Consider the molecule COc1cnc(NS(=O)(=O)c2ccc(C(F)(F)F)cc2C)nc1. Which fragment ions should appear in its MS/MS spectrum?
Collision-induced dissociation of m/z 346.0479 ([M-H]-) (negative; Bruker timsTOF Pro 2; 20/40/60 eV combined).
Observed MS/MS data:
strong (>30%): 267.063 282.086 331.025 [C12H8F3N3O3S-] 346.049 [C13H11F3N3O3S-]
medium (5-30%): 159.043 [C8H6F3-] 176.999 184.039 204.995 [C8H4F3OS-] 223.005 [C8H6F3O2S-] 225.041 226.058 251.044 263.012
weak (<5%): 197.046 199.049 250.060
